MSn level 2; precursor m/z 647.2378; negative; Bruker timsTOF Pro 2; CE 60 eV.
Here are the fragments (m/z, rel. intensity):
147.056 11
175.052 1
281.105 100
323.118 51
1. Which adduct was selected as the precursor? [2M-H]-
2. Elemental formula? C17H16N4O3
3. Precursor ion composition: C34H31N8O6-
4. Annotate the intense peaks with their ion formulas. 281.105 C15H13N4O2-; 147.056 C8H7N2O-
5. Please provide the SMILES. CC(=O)Nc1cccc(NC(=O)c2ccc3c(c2)[nH]c(=O)n3C)c1
